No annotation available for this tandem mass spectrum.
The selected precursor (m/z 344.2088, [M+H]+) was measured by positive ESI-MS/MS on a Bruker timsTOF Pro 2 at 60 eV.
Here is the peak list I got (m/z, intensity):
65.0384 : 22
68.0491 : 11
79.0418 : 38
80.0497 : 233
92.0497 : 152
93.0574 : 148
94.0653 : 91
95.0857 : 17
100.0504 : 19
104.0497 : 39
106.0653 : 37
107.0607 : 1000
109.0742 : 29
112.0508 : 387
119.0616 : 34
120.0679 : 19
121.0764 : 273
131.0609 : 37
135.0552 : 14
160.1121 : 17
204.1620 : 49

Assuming [M+H]+, subtracting the adduct gives 344.2088 - 1.0073 = 343.2015 Da for the neutral.
Candidates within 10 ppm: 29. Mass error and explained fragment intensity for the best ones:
C15H26FN5O3 -1.3 ppm, 98%
C18H25N5O2 +2.0 ppm, 98%
C16H30N3O3P -2.8 ppm, 98%
C17H30ClN3O2 -3.3 ppm, 94%
C15H29N5O2S -7.8 ppm, 96%
Coverage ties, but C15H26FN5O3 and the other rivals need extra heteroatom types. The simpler C18H25N5O2 is right (+2.0 ppm; RDBE 9).
Breaking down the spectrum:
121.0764 C7H9N2+, loss of C11H17N3O2
112.0508 C4H6N3O+, loss of C14H20N2O
107.0607 C6H7N2+, loss of C12H19N3O2
92.0497 C6H6N+, loss of C12H20N4O2
80.0497 C5H6N+, loss of C13H20N4O2
Fragment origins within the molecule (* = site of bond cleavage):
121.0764 *CN(*)Cc1ccncc1
112.0508 *Cn1ncn(C)c1=O
107.0607 *N(*)Cc1ccncc1
92.0497 *Cc1ccncc1
This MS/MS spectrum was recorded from Cn1cnn(CC(=O)N(Cc2ccncc2)CC2CCCCC2)c1=O, which has the formula C18H25N5O2.
